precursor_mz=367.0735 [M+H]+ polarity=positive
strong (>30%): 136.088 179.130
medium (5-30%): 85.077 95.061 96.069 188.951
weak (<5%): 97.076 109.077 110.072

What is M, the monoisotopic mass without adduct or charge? 366.0650
Possible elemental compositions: C9H20FN2O8PS (+0.1 ppm), C14H15ClN6O2S (-1.0 ppm), C11H13ClF2N6O4 (+2.0 ppm), C16H16Cl2N4O2 (+3.3 ppm); 161 CHNOPSFCl formulas within 10 ppm
Assigned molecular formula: C16H16Cl2N4O2
Suggested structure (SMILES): Cc1nccnc1N1CCN(C(=O)c2c(O)cc(Cl)cc2Cl)CC1
MS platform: Bruker timsTOF Pro 2
Energy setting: 40 eV
CCS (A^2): 177.5
